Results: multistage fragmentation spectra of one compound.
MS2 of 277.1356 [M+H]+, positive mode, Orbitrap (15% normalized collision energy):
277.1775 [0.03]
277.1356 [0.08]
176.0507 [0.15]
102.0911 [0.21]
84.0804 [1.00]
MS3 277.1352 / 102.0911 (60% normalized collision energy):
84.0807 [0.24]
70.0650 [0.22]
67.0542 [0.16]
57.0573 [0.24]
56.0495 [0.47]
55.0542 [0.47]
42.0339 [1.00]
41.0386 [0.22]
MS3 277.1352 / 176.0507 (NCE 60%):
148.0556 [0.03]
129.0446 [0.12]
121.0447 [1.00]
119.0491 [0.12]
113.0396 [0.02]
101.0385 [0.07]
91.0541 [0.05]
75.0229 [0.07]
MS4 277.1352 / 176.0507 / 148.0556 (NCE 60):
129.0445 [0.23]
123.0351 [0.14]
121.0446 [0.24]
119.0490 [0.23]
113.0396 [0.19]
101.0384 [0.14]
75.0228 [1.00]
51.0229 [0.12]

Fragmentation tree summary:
C15H18FN2O2+, minus C10H6FNO gives C5H12NO+
C15H18FN2O2+, minus C5H11NO gives C10H7FNO+, minus CO gives C9H7FN+
Formula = C15H17FN2O2
Smiles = Cc1cc(F)cc2[nH]c(C(=O)NC3(CCO)CC3)cc12
